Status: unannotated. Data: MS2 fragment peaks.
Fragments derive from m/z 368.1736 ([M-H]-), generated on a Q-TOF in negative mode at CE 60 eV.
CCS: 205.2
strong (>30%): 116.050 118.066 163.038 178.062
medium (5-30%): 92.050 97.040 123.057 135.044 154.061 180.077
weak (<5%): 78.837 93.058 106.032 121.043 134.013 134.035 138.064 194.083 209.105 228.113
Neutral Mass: 369.1801
Formula: C19H23N5O3
Groups: amide; aniline nitrogen; pyridine; pyrrolidine; pyrimidine
Smiles: c1ccc(C(=O)NC2CCN(c3cc(=O)n(C)c(=O)n3C)C2)c(C2CC2)n1
